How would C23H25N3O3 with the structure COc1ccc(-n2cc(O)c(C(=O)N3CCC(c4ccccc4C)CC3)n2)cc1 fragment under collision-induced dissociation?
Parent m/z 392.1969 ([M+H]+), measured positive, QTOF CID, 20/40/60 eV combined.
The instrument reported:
77.039 4 C6H5+
84.081 5 C5H10N+
107.050 6 C7H7O+
134.060 31
176.144 39 C12H18N+
217.062 99 C11H9N2O3+
392.198 100 C23H26N3O3+
Ion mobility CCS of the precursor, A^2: 205.1
